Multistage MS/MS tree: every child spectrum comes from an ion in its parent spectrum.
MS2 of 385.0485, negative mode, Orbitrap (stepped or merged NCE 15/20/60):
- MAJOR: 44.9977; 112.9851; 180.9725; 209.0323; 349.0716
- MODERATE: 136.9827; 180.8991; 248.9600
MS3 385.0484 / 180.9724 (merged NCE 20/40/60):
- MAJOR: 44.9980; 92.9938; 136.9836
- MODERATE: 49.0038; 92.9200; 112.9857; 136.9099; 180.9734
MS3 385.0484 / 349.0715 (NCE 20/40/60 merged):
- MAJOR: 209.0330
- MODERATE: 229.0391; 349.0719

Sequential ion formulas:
C16H10ClF4N4O-, minus ClH gives C16H9F4N4O-
Q: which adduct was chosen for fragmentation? [M+Cl]-. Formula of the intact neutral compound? C16H10F4N4O. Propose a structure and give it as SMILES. O=C(Nc1ccncc1)c1cnn(-c2ccccc2F)c1C(F)(F)F. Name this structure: 1-(2-fluorophenyl)-N-(pyridin-4-yl)-5-(trifluoromethyl)-1H-pyrazole-4-carboxamide.
